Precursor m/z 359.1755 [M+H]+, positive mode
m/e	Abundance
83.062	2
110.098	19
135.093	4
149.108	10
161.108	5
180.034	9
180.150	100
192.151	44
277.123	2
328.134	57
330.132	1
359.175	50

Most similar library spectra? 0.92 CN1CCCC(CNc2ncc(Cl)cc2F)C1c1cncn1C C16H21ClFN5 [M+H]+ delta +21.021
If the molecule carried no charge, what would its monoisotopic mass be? 358.1673
Determine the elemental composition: C18H23ClN6
Identify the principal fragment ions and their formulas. 328.134 C17H19ClN5+, 180.150 C10H18N3+, 110.098 C7H12N+
From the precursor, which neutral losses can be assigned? CH5N (methylamine) to 328.134
Compound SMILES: C1(CNc2ncc(Cl)c(C)c2C#N)CCCN(C)C1c1ccnn1C
MS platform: Bruker timsTOF Pro 2
Energy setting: 20 eV
Collision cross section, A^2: 187.2
